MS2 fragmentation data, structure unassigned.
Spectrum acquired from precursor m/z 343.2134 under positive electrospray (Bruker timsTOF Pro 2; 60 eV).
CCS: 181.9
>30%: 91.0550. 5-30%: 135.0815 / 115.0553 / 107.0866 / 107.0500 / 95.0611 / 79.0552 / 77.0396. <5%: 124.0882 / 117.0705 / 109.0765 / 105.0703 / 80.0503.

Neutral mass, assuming [M+H]+: 343.2134 - 1.0073 = 342.2061 Da.
Mass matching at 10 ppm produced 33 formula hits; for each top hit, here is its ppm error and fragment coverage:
C19H26N4O2 +1.6 ppm, 100%
C14H27ClN8 +4.1 ppm, 97%
C12H23FN10O +6.1 ppm, 100%
Candidate C19H26N4O2 preferred (+1.6 ppm, RDBE 9); candidates such as C12H23FN10O achieve the same coverage only with more heteroatom kinds.
Consistent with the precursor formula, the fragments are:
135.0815 C9H11O+, loss of C10H16N4O
107.0500 C7H7O+, loss of C12H20N4O
91.0550 C7H7+, loss of C12H20N4O2; benzyl/tropylium
79.0552 C6H7+, loss of C13H20N4O2
77.0396 C6H5+, loss of C13H22N4O2; phenyl
Fragment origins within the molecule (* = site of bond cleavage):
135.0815 *Cc1ccccc1OCC
91.0550 *Cc1ccccc1*
79.0552 *c1ccccc1*
77.0396 *c1ccccc1*
Best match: (3R,4S)-N-[(2-ethoxyphenyl)methyl]-N-methyl-4-(1-methyl-1H-pyrazol-4-yl)pyrrolidine-3-carboxamide (C19H26N4O2), SMILES CCOc1ccccc1CN(C)C(=O)C1CNCC1c1cnn(C)c1
